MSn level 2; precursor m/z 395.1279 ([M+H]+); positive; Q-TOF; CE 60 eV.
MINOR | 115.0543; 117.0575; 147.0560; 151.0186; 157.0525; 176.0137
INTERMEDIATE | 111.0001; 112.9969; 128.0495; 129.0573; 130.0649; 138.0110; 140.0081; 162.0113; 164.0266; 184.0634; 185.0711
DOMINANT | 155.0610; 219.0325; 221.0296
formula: C21H19ClN4O2
smiles: Cc1cn(-c2ccccc2Cl)nc1C(=O)Nc1ccc2c(c1)CCCC(=O)N2
